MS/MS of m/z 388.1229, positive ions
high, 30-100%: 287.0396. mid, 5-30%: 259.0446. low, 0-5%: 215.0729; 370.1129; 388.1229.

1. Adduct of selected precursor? [M+H]+
2. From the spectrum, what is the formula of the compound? C18H18FN5O2S
3. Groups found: amide, thioether, benzene ring, aryl fluoride
4. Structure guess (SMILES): O=C(CSc1nnc2ccc(-c3ccc(F)cc3)nn12)NCC1CCCO1
5. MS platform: Orbitrap ID-X
6. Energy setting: NCE 30%
